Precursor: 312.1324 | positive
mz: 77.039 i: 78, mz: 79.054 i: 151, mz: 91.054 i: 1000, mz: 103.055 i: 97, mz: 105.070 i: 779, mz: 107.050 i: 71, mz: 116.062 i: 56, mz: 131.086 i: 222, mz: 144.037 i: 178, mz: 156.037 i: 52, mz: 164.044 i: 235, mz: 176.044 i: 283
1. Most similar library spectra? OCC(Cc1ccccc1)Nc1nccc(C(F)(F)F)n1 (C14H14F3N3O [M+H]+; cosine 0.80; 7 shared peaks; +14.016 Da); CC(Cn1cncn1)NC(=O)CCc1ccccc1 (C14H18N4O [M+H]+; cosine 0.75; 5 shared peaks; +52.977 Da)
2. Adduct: [M+H]+
3. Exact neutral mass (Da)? 311.1245
4. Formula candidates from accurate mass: C10H22N3O6P (+1.6 ppm), C12H26ClN3S2 (-1.7 ppm), C12H17F4N3O2 (-1.8 ppm), C15H16F3N3O (+1.9 ppm); 36 CHNOPSFCl formulas within 10 ppm
5. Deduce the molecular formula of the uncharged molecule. C15H16F3N3O
6. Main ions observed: 176.044 C6H5F3N3+, 164.044 C5H5F3N3+, 144.037 C5H4F2N3+, 105.070 C8H9+, 103.055 C8H7+, 91.054 C7H7+, 79.054 C6H7+, 77.039 C6H5+
7. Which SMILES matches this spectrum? FC(F)(F)c1ccnc(NC(CO)C(C)c2ccccc2)n1
8. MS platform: Bruker timsTOF Pro 2
9. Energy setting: 40 eV
10. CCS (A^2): 166.4
